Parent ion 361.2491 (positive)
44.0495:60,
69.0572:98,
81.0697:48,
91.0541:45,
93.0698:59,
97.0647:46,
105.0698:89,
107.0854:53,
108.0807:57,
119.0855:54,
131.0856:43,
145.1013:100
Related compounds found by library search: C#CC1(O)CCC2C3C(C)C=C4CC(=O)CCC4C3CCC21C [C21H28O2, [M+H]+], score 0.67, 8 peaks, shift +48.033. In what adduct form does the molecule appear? [M+H]+. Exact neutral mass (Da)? 360.2413. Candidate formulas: C21H32N2O3 (+1.5 ppm), C18H33FN2O4 (-1.7 ppm), C20H37ClO3 (-3.6 ppm), C16H33ClN6O (+3.8 ppm), C15H33N6O2P (+4.3 ppm); 9 CHNOPSFCl formulas within 5 ppm. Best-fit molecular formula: C21H32N2O3. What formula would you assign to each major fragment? 145.1013 C11H13+; 105.0698 C8H9+; 93.0698 C7H9+; 69.0572 C4H7N+; 44.0495 C2H6N+. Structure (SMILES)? C1(=NOCCN)CCC2(C)C(C1)C(=O)CC1C3CCC(=O)C3(C)CCC12. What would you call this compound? Istaroxime. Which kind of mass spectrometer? Orbitrap ID-X. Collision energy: 60% (normalized).
